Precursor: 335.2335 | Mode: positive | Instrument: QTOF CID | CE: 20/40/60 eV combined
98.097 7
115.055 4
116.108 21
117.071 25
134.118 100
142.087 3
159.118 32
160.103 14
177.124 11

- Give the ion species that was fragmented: [M+H]+
- Formulas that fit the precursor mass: C19H30N2O3 (+1.7 ppm), C18H35ClO3 (-3.7 ppm), C17H27FN6 (-5.7 ppm), C19H33ClF2 (+7.0 ppm), C15H26N8O (+9.8 ppm); 16 CHNOPSFCl formulas within 10 ppm
- What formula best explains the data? C19H30N2O3
- Give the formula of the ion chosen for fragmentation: C19H31N2O3+
- Give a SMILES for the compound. CC(O)CN(C(=O)NC1CCc2ccc(C(C)C)cc21)C(C)CO
